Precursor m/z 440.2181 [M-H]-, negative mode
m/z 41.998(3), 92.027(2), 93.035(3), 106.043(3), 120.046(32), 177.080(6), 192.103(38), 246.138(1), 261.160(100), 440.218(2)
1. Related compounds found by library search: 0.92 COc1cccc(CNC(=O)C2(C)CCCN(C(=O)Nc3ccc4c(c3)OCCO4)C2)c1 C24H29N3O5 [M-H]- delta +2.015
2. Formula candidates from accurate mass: C24H31N3O5 (-2.3 ppm), C12H28F5N9O3 (+4.2 ppm), C16H32FN5O8 (+4.3 ppm); 55 CHNOPSFCl formulas within 5 ppm
3. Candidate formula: C24H31N3O5
4. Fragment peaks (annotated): 261.160 C15H21N2O2-; 192.103 C11H14NO2-; 120.046 C7H6NO-
5. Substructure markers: 41.998 = cyanate
6. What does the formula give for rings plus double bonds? 11
7. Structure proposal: COc1cccc(CNC(=O)C2(C)CCCN(C(=O)Nc3cc(OC)cc(OC)c3)C2)c1
8. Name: N1-(3,5-DIMETHOXYPHENYL)-N3-[(3-METHOXYPHENYL)METHYL]-3-METHYLPIPERIDINE-1,3-DICARBOXAMIDE
9. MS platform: Orbitrap ID-X, MSn scans merged into one pseudo-MS2
10. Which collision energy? NCE 20/30/40/60 merged
